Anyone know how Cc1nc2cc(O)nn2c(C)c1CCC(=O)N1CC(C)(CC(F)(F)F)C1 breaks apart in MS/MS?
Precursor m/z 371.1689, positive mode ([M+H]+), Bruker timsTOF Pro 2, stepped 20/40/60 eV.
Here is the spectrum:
> 30 %:
176.0824 371.1701 [C17H22F3N4O2+]
5–30 %:
121.0764 148.0874 [C8H10N3+] 178.0613 218.0929 [C11H12N3O2+]
≤ 5 %:
94.0653 [C6H8N+] 154.0842 [C6H11F3N+]
CCS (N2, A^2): 182.2
